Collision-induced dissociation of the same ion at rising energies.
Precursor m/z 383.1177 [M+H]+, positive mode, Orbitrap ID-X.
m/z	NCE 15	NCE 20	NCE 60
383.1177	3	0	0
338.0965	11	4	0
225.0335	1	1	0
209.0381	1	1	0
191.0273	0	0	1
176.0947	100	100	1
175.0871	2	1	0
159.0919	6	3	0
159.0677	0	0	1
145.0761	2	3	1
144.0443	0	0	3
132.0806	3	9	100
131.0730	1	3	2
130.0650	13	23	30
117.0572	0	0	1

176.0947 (C10H12N2O+) rules the low-energy spectrum, and 132.0806 (C9H10N+) rules the high-energy one.
1. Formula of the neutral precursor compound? C19H18N4O3S
2. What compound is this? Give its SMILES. NC(=O)C1CCN(S(=O)(=O)c2cnn(-c3ccccc3)c2)c2ccccc21
